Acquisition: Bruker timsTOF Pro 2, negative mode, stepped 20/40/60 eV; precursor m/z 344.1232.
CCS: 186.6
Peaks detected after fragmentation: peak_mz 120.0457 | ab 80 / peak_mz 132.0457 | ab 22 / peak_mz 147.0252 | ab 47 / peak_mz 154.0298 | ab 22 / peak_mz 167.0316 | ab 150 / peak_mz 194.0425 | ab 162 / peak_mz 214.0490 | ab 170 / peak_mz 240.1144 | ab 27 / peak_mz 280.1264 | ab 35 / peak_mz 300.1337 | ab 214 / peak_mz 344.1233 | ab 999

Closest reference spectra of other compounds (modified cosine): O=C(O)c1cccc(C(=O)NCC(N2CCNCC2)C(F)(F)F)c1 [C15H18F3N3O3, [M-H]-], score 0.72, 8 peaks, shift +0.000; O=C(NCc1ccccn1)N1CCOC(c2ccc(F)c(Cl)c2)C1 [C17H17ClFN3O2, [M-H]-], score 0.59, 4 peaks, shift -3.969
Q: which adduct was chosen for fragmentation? [M-H]-
Elemental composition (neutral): C15H18F3N3O3
Peak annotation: 300.1337 C14H17F3N3O-, 280.1264 C14H16F2N3O-, 214.0490 C10H7F3NO-, 194.0425 C10H6F2NO-, 120.0457 C7H6NO-
Candidate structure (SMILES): O=C(O)c1ccc(C(=O)NCC(N2CCNCC2)C(F)(F)F)cc1
